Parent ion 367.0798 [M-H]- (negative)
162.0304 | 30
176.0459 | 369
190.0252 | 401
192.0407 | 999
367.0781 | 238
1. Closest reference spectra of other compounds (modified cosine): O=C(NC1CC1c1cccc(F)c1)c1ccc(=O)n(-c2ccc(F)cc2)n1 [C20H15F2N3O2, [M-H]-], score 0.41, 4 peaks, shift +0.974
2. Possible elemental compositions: C11H23F2O7PS (+0.2 ppm), C16H12N6O5 (+0.4 ppm), C9H17F4N4O5P (-0.5 ppm), C13H18F6O3S (-2.7 ppm), C15H16N2O9 (+4.1 ppm); 74 CHNOPSFCl formulas within 5 ppm
3. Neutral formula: C16H12N6O5
4. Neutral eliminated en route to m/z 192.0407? C8H5N3O2
5. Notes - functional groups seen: nitro, benzene ring, imidazole
6. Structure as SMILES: O=[N+]([O-])c1ccc2nc(COCc3nc4ccc([N+](=O)[O-])cc4[nH]3)[nH]c2c1
7. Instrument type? Orbitrap ID-X
8. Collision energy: NCE 30%
